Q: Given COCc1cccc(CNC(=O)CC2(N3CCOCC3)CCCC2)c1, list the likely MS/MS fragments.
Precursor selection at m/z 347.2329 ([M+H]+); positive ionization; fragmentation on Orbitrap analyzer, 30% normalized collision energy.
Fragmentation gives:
154.1226 999 C9H16NO+
81.0696 109 C6H9+
88.0754 99 C4H10NO+
105.0697 66 C8H9+
228.1390 23 C15H18NO+
